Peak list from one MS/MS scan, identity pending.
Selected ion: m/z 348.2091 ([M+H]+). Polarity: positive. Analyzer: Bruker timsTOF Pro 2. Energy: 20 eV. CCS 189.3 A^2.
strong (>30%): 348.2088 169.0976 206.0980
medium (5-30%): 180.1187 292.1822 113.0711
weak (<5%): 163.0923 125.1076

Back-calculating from [M+H]+, 348.2091 - 1.0073 yields a neutral mass of 347.2018 Da.
Entry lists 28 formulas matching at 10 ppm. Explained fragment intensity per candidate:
C16H27F2N3O3 -0.6 ppm, 61%
C19H26FN3O2 +2.6 ppm, 100%
C9H24F3N9O2 +3.8 ppm, 63%
C16H30FN3O2S -7.1 ppm, 61%
C14H29N5O3S +7.8 ppm, 97%
m/z 163.0923: C11H12F+ (C19H26FN3O2); unassigned (C14H29N5O3S).
Final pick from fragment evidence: C19H26FN3O2, at +2.6 ppm, RDBE 8.
Assign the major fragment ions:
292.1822 C16H23FN3O+, loss of C3H4O
206.0980 C12H13FNO+, loss of C7H14N2O
180.1187 C11H15FN+, loss of C8H12N2O2
169.0976 C8H13N2O2+, loss of C11H14FN
113.0711 C5H9N2O+, loss of C14H18FNO
Cleavage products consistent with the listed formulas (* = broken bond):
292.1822 *N1CCC(NC(=O)N2CCC(c3cccc(F)c3)CC2)C1
206.0980 *C(=O)N1CCC(c2cccc(F)c2)CC1
180.1187 *N1CCC(c2cccc(F)c2)CC1
169.0976 *C(=O)NC1CCN(C(=O)CC)C1
Identified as CCC(=O)N1CCC(NC(=O)N2CCC(c3cccc(F)c3)CC2)C1 (molecular formula C19H26FN3O2).
